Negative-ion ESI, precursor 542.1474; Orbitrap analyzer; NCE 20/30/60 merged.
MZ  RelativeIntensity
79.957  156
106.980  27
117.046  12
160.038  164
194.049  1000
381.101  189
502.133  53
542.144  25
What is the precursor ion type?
[M-H]-
What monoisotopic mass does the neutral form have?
543.1552
Which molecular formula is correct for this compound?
C26H24F3N5O3S
Main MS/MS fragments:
502.133 C26H21FN5O3S-, 160.038 C7H5F3N-, 79.957 O3S-
Best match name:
PTUPB
Top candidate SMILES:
NS(=O)(=O)c1ccc(-n2nc(CCCNC(=O)Nc3ccc(C(F)(F)F)cc3)cc2-c2ccccc2)cc1
